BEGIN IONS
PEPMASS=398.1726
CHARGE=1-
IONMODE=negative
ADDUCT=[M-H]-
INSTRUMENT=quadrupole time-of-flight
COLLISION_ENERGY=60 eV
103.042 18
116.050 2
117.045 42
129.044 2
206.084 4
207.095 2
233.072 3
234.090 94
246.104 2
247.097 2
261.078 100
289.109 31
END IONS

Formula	C22H21N7O
Smiles	c1cc(NC(=O)C2CCc3nnn(C)c3C2)ccc1-c1nc(-c2ccccc2)n[nH]1
